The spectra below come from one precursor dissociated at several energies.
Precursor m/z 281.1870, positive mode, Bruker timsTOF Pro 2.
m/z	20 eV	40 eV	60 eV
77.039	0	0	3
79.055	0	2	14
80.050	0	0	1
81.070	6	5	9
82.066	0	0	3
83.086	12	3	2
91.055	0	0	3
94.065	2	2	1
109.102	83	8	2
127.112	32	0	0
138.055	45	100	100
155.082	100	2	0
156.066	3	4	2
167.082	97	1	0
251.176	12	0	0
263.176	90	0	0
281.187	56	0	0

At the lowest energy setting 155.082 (C7H11N2O2+) is the base peak; at the highest, 138.055 (C7H8NO2+) is.
Question: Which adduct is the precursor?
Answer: [M+H]+
Question: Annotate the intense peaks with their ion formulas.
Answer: 263.176 C15H23N2O2+; 251.176 C14H23N2O2+; 167.082 C8H11N2O2+; 155.082 C7H11N2O2+; 138.055 C7H8NO2+; 127.112 C8H15O+; 109.102 C8H13+; 83.086 C6H11+
Question: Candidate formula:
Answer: C15H24N2O3
Question: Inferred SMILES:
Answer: CC(C)c1cc(C(=O)NCC2CCOC2C(C)C)no1
